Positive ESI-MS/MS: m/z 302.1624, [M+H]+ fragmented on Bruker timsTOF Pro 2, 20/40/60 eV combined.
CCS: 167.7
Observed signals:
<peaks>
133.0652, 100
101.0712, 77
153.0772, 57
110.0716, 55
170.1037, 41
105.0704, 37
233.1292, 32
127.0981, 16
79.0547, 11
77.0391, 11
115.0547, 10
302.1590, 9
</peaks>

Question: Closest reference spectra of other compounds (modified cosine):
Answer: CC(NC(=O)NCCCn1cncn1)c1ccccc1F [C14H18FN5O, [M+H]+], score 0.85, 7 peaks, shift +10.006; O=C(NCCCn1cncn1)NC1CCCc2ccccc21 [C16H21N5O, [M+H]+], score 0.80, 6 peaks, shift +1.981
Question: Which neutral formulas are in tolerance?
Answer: C7H21ClFN9O (+3.2 ppm), C15H19N5O2 (+4.1 ppm), C7H24ClN9S (-4.2 ppm), C12H23ClF3N3 (+6.2 ppm), C10H19F4N5O (+8.5 ppm); 22 CHNOPSFCl formulas within 10 ppm
Question: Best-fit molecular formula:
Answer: C15H19N5O2
Question: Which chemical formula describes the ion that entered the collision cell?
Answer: C15H20N5O2+
Question: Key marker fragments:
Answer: 77.0391 = phenyl
Question: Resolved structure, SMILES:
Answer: C1(O)Cc2ccccc2C1NC(=O)NCCCn1cncn1
